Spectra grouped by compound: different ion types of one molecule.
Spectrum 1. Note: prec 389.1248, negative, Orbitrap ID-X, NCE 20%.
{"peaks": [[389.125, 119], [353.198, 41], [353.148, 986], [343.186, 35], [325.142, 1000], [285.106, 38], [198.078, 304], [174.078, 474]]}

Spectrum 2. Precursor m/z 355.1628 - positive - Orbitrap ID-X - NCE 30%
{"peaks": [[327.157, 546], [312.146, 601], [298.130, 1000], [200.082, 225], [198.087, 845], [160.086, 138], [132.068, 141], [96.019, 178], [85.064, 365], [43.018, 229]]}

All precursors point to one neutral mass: 354.1554 from 389.1248 as [M+Cl]-, 354.1555 from 355.1628 as [M+H]+.
FORMULA: C16H18N8O2
FRAGMENTS: from the [M+H]+ precursor, 96.019 C3H2N3O+, 85.064 C5H9O+, 43.018 C2H3O+
SMILES: Cn1nnnc1-c1cccc(NC(=O)c2cn(CC3(C)COC3)nn2)c1
